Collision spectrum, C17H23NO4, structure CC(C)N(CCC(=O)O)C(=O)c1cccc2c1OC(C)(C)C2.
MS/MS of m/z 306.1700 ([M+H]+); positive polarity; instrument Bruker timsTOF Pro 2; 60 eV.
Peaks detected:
mzs: [77.0396, 91.0549, 103.0549, 105.0340, 107.0495, 117.0710, 128.0619, 131.0498, 132.0575, 133.0290, 147.0448, 175.0762]
intensities: [0.22, 0.21, 0.04, 0.44, 0.05, 0.03, 0.05, 0.05, 0.07, 1.00, 0.09, 0.13]
